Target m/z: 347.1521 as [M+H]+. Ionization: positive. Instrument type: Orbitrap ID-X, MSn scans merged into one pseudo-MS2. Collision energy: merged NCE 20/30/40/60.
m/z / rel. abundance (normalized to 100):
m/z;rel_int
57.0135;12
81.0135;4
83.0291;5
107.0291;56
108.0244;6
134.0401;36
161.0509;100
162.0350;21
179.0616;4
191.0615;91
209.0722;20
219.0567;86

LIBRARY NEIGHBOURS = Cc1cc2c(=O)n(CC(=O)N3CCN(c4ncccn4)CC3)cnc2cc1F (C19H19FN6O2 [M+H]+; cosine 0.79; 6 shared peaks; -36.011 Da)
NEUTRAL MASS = 346.1441
CANDIDATE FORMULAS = C12H22F4N4OS (-0.6 ppm), C17H19FN4O3 (+2.0 ppm), C13H23F4N2O2P (+4.3 ppm), C17H22N4O2S (-4.4 ppm); 32 CHNOPSFCl formulas within 5 ppm
FORMULA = C17H19FN4O3
FRAGMENTS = 219.0567 C11H8FN2O2+; 191.0615 C10H8FN2O+; 179.0616 C9H8FN2O+; 162.0350 C9H5FNO+; 161.0509 C9H6FN2+
SMILES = CC(=O)N1CCN(C(=O)Cn2cnc3cc(F)c(C)cc3c2=O)CC1
